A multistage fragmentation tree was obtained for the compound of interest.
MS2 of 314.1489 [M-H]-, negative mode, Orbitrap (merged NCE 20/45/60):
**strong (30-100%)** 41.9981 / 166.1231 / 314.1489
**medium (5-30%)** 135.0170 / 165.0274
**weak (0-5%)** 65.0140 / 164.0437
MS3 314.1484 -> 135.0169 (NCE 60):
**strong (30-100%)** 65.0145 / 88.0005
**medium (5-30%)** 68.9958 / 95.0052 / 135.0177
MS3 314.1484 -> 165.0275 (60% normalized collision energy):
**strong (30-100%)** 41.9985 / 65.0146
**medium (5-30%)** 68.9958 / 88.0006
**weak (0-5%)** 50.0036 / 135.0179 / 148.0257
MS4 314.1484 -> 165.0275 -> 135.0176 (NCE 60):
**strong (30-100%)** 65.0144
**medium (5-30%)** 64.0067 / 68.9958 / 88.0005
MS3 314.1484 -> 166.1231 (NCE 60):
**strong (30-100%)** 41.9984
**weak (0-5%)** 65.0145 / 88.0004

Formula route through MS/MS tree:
C15H19F3N3O- -(C11H17NO)-> C4H2F3N2-
C15H19F3N3O- -(C5H3F3N2)-> C10H16NO-
formula	C15H20F3N3O
smiles	O=C(NCc1ncc(C(F)(F)F)[nH]1)C1CC1C1CCCCC1
